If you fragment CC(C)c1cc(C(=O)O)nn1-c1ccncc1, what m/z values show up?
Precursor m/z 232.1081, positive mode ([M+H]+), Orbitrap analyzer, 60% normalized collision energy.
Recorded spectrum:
119.0600(1.00) C7H7N2+,96.0440(0.86),79.0413(0.57) C5H5N+,216.0765(0.35) C11H10N3O2+,172.0866(0.34) C10H10N3+,92.0491(0.27) C6H6N+,105.0443(0.14) C6H5N2+,144.0555(0.13) C8H6N3+,65.0383(0.12),78.0335(0.12) C5H4N+,146.0709(0.10) C8H8N3+,118.0521(0.09) C7H6N2+
